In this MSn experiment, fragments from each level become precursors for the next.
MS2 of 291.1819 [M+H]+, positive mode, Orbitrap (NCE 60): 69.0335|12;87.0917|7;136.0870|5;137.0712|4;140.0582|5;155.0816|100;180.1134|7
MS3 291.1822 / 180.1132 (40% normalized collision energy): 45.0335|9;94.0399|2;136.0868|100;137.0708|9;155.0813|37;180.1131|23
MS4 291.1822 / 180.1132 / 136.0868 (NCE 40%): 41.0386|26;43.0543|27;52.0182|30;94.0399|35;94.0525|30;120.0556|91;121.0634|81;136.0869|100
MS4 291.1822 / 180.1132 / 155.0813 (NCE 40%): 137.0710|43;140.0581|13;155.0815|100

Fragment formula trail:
C15H23N4O2+, minus C6H9NO gives C9H14N3O+, minus C2H4O gives C7H10N3+
Formula: C15H22N4O2. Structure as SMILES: c1c(C(=O)N2CCN(C(=O)C3CC3)CC2)n[nH]c1C(C)C.
